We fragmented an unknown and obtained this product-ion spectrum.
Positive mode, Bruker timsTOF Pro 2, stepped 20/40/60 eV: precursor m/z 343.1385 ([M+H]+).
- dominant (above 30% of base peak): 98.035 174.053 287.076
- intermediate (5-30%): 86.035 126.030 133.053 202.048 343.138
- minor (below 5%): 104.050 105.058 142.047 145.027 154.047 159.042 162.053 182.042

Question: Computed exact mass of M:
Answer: 342.1304
Question: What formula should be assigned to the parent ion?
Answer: C15H18F3N4O2+
Question: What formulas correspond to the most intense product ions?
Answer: 287.076 C11H10F3N4O2+; 202.048 C9H7F3NO+; 174.053 C8H7F3N+; 126.030 C4H4N3O2+; 98.035 C3H4N3O+
Question: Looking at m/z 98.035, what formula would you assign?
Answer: C3H4N3O+
Question: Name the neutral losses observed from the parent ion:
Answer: C4H8 (butene) to 287.076
Question: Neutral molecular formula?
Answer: C15H17F3N4O2
Question: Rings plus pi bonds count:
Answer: 8
Question: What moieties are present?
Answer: amide, benzene ring, trifluoromethyl
Question: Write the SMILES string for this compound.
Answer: CC(C)(C)n1ncn(CC(=O)Nc2ccc(C(F)(F)F)cc2)c1=O
